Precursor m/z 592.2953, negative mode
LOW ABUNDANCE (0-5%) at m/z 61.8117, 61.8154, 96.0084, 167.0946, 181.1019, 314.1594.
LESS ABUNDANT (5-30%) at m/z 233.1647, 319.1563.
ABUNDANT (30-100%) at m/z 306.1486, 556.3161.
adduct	[M+Cl]-
candidate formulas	C27H43N9O2S (-0.3 ppm), C34H43N3O4 (+1.0 ppm), C26H54Cl2N3O3P (-3.7 ppm); 92 CHNOPSFCl formulas within 5 ppm
formula	C34H43N3O4
fragments	556.3161 C34H42N3O4-, 181.1019 C14H13-, 96.0084 C4H2NO2-
class	Amino acids, peptides, and analogues
smiles	O=C(NC(C)c1ccccc1)C(NC(=O)C(CCCc1ccc(-c2ccccc2)c(C)c1)CC(=O)NO)C(C)(C)C
instrument	Orbitrap ID-X
collision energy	merged NCE 15/20/60
